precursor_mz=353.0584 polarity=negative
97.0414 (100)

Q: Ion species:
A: [M-H]-
Q: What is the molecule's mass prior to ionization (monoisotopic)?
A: 354.0650
Q: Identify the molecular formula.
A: C15H16Cl2N4O2
Q: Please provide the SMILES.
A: Cc1cc(NC(=O)NC2CCN(c3ccc(Cl)cc3Cl)C2)on1
Q: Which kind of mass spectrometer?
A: Bruker timsTOF Pro 2
Q: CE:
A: 40 eV
Q: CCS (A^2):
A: 188.2
